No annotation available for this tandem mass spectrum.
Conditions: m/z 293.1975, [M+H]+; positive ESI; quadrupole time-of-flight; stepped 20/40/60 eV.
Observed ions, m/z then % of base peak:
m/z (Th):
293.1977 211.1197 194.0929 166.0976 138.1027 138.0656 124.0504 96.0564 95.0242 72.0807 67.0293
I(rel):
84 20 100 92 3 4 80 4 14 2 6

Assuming [M+H]+, subtracting the adduct gives 293.1975 - 1.0073 = 292.1902 Da for the neutral.
My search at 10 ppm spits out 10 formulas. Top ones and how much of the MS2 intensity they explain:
C15H24N4O2 +1.0 ppm, 100%
C10H25ClN8 +3.9 ppm, 95%
C13H29N2O3P -4.6 ppm, 93%
C14H29ClN2O2 -5.2 ppm, 91%
Most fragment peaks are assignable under C15H24N4O2, so it is kept (+1.0 ppm, RDBE 6).
Working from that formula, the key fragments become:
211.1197 C9H15N4O2+, loss of C6H10
194.0929 C9H12N3O2+, loss of C6H13N
166.0976 C8H12N3O+, loss of C7H13NO
95.0242 C4H3N2O+, loss of C11H22N2O
67.0293 C3H3N2+, loss of C12H22N2O2
The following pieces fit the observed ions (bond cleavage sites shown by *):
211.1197 *Oc1cncc(N(CCC)CC(N)=O)n1
194.0929 *Oc1cncc(N(CCC)CC(*)=O)n1
95.0242 *Oc1cncc(*)n1
Record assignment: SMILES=c1(N(CCC)CC(N)=O)cncc(OCC2CCCC2)n1; formula=C15H24N4O2
